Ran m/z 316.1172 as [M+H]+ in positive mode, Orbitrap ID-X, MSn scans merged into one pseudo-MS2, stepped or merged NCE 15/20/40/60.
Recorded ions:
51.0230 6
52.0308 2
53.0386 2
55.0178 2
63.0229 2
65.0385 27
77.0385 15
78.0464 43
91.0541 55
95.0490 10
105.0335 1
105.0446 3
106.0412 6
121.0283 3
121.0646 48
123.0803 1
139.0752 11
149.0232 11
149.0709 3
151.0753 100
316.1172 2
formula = C17H17NO5
smiles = COc1ccc(CNC(=O)c2ccc3c(c2)OCO3)c(OC)c1
